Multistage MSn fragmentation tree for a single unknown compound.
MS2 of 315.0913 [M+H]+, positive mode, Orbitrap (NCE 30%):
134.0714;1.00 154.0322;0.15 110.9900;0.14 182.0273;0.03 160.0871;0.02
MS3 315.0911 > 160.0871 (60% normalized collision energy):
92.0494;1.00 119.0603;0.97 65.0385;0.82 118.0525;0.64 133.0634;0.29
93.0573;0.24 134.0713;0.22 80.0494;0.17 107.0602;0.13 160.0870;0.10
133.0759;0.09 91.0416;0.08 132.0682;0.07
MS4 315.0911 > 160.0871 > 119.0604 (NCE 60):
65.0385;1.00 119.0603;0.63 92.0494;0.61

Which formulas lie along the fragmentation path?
C15H15N4O2S+ -(C6H5NO2S)-> C9H10N3+ -(C2H3N)-> C7H7N2+
1. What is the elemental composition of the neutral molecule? C15H14N4O2S
2. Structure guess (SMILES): CC(NC(=O)c1ccsc1)C(=O)Nc1nc2ccccc2[nH]1
3. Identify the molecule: N-(1H-1,3-BENZODIAZOL-2-YL)-2-[(THIOPHEN-3-YL)FORMAMIDO]PROPANAMIDE
